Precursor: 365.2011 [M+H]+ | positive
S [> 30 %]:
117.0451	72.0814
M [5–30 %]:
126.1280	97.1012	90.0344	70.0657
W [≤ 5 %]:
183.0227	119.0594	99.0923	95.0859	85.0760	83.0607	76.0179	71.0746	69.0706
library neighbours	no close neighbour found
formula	C18H28N4O2S
fragments	117.0451 C7H5N2+; 90.0344 C6H4N+; 72.0814 C4H10N+
groups	tertiary amine, nitrile, sulfonamide, pyridine
smiles	Cc1ncc(S(=O)(=O)N(CCN(C)C)CC2CCCCC2)cc1C#N
name	5-cyano-N-(cyclohexylmethyl)-N-[2-(dimethylamino)ethyl]-6-methylpyridine-3-sulfonamide
instrument	Bruker timsTOF Pro 2
collision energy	60 eV
ccs	193.0
